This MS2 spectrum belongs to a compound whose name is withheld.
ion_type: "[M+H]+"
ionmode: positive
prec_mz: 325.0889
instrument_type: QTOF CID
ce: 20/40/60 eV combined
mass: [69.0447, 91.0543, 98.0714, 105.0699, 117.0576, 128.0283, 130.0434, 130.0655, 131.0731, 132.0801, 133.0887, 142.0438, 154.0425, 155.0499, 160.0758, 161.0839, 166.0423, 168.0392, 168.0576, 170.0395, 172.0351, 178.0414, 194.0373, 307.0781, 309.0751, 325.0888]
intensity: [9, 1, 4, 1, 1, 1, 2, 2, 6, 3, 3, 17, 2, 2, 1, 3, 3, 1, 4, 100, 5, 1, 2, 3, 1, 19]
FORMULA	C14H17ClN4OS
RDBE	8
GROUPS	amide, thioether, benzene ring, aryl chloride
SMILES	Cc1cc(C)c(NC(=O)CSc2nnc(C)n2C)c(Cl)c1
